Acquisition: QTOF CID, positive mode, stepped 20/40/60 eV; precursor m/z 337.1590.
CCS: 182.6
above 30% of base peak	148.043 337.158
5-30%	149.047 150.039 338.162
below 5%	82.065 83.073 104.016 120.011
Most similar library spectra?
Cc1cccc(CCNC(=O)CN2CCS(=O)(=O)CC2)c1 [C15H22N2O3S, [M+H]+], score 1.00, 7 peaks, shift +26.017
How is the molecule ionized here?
[M+H]+
What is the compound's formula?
C17H24N2O3S
Key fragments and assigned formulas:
148.043 C5H10NO2S+, 82.065 C5H8N+
Putative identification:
4-{2-[2-(3-methylphenyl)pyrrolidin-1-yl]-2-oxoethyl}-1lambda6-thiomorpholine-1,1-dione
Enter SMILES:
Cc1cccc(C2CCCN2C(=O)CN2CCS(=O)(=O)CC2)c1
